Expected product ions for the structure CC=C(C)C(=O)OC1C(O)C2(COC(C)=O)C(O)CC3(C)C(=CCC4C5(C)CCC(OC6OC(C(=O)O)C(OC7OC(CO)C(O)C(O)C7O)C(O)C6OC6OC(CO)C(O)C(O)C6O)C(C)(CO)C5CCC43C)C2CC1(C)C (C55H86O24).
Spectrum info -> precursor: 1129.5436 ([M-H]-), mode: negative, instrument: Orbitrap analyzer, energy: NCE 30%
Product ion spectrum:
59.0133 425 (C2H3O2-)
71.0133 599 (C3H3O2-)
85.0290 999 (C4H5O2-)
87.0082 57 (C3H3O3-)
89.0239 814 (C3H5O3-)
95.0133 237 (C5H3O2-)
99.0447 420 (C5H7O2-)
101.0239 672 (C4H5O3-)
113.0239 480 (C5H5O3-)
119.0345 457 (C4H7O4-)
131.0345 67 (C5H7O4-)
139.0031 598
143.0343 131 (C6H7O4-)
149.0448 46 (C5H9O5-)
161.0449 132 (C6H9O5-)
179.0555 174 (C6H11O6-)
